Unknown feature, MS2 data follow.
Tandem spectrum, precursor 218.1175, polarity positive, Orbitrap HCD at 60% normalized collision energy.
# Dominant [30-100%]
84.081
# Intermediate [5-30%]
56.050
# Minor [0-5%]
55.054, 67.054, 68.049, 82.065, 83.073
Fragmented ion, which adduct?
[M+H]+
Assigned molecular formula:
C13H15NO2
Structure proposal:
O=C1C=C2C=CC3CC2(O1)C1CCCCN31
Q: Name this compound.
Securinine
What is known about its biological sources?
Flueggea suffruticosa, Flueggea virosa, Margaritaria indica, Margaritaria discoidea
